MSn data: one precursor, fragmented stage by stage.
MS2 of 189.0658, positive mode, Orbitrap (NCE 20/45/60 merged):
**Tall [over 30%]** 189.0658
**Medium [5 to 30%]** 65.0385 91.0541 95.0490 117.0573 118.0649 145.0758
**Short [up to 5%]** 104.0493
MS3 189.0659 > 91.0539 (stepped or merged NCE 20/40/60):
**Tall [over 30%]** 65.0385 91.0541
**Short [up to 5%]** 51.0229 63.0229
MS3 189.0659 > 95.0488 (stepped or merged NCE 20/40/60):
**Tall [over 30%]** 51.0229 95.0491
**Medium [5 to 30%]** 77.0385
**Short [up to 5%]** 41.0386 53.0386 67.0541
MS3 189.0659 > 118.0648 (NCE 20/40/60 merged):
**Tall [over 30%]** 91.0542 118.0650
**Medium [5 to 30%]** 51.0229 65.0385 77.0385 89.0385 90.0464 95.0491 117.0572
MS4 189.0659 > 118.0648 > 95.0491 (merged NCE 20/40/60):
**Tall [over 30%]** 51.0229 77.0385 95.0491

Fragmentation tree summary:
C10H9N2O2+ -(C4H2N2O)-> C6H7O+
{"adduct": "[M+H]+", "formula": "C10H8N2O2", "smiles": "O=C(O)c1ccc(-n2cccn2)cc1", "name": "4-(1H-Pyrazol-1-yl)benzoic acid"}
